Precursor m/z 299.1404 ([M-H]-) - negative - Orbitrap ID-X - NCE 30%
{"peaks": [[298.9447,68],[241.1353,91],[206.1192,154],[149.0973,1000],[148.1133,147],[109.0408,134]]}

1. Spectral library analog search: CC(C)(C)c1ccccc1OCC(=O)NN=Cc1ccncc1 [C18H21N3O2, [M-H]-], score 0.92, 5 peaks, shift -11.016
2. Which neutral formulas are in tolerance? C17H20N2O3 (+0.9 ppm), C10H20N8OS (-1.3 ppm), C14H24ClF3O (+3.0 ppm), C11H21N6O2P (+4.4 ppm); 16 CHNOPSFCl formulas within 5 ppm
3. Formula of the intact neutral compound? C17H20N2O3
4. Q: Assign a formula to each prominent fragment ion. 206.1192 C12H16NO2-; 149.0973 C10H13O-; 148.1133 C10H14N-
5. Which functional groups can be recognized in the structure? amide; benzene ring; furan
6. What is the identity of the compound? 2-(4-butylphenoxy)-N'-(2-furylmethylene)acetohydrazide
7. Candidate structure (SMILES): CCCCc1ccc(OCC(=O)NN=Cc2ccco2)cc1
